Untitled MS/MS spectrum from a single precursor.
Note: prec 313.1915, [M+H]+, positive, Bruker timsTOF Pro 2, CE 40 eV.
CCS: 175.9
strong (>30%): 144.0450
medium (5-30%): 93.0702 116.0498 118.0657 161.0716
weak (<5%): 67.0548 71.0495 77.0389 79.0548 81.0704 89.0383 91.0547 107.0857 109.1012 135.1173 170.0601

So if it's [M+H]+, the molecule itself is 313.1915 - 1.0073 = 312.1842 Da.
Accurate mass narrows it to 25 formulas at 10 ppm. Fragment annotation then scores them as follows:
C11H26ClFN6O +0.5 ppm, 56%
C10H26FN6O2P +1.1 ppm, 64%
C19H24N2O2 +1.4 ppm, 100%
C14H25ClN6 +4.2 ppm, 85%
C12H21FN8O +6.4 ppm, 44%
The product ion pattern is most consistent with C19H24N2O2 (mass error +1.4 ppm, RDBE 9).
Interpretation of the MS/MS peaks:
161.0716 C9H9N2O+, loss of C10H16O
144.0450 C9H6NO+, loss of C10H19NO
118.0657 C8H8N+, loss of C11H17NO2
116.0498 C8H6N+, loss of C11H19NO2
93.0702 C7H9+, loss of C12H16N2O2
Record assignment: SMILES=O=C(NC1CCOC2(CCCCC2)C1)c1cccc2[nH]ccc12; formula=C19H24N2O2
